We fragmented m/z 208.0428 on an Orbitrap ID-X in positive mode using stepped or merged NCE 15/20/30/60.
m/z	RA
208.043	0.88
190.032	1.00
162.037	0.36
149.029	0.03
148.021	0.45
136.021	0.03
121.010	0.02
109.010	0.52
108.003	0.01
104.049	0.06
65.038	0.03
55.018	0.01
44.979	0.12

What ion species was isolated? [M+H]+. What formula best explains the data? C10H9NO2S. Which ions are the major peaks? 190.032 C10H8NOS+; 162.037 C9H8NS+; 148.021 C8H6NS+; 136.021 C7H6NS+. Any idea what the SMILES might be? O=C(O)CCc1nc2ccccc2s1.
